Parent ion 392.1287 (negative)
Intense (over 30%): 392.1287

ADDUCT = [M-H]-
CANDIDATE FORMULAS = C18H23N3O5S (+0.3 ppm), C13H21ClF5N5O (+1.3 ppm), C17H28ClNO5S (-4.3 ppm), C9H22F3N9OS2 (+4.8 ppm); 68 CHNOPSFCl formulas within 5 ppm
FORMULA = C18H23N3O5S
RDBE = 9
INSTRUMENT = Orbitrap ID-X
COLLISION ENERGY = 20% (normalized)
